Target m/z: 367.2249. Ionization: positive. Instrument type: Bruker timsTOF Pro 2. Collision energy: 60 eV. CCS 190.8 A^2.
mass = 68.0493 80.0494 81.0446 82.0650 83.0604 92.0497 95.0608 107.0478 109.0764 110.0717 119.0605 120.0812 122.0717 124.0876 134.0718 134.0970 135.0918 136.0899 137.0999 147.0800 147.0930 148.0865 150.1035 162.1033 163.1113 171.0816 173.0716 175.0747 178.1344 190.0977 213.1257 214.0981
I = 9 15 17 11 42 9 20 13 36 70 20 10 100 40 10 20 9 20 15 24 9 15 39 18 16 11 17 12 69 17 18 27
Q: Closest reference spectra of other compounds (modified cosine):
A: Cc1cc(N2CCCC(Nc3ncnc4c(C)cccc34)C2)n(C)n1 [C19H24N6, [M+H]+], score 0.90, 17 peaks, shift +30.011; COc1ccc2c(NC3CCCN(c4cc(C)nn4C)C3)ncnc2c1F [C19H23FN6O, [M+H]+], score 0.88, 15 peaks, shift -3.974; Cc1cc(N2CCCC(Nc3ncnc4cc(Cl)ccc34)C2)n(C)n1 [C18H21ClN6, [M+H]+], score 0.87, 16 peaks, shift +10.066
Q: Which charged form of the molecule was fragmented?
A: [M+H]+
Q: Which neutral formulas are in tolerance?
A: C22H29F3O (+1.6 ppm), C20H26N6O (+2.2 ppm), C16H34N2O5S (-3.3 ppm), C22H32F2S (-4.5 ppm), C20H31FN2OS (+9.6 ppm); 36 CHNOPSFCl formulas within 10 ppm
Q: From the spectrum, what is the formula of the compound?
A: C20H26N6O
Q: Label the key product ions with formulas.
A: 178.1344 C10H16N3+; 122.0717 C6H8N3+; 110.0717 C5H8N3+
Q: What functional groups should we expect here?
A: methoxy; benzene ring; piperidine; pyrazole; pyrimidine
Q: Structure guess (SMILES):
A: C1CCC(Nc2nc(C)nc3ccc(OC)cc23)CN1c1cc(C)nn1C
